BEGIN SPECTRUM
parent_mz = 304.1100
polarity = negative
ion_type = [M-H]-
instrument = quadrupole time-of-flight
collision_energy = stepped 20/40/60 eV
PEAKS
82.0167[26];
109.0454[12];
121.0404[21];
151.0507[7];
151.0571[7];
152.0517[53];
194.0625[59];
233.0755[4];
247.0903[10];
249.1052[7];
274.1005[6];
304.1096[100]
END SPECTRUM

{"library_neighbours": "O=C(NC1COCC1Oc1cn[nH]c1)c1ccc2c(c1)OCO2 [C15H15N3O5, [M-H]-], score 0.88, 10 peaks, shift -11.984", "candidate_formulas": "C15H16FN3O3 (-1.0 ppm), C11H20F4NO2P (+1.6 ppm), C10H16F5N3O2 (+3.3 ppm), C13H16ClN7 (+5.6 ppm), C11H12FN9O (+7.8 ppm); 38 CHNOPSFCl formulas within 10 ppm", "formula": "C15H16FN3O3", "smiles": "Fc1ccc(C(=O)NC2COCC2Oc2cn[nH]c2)cc1C"}
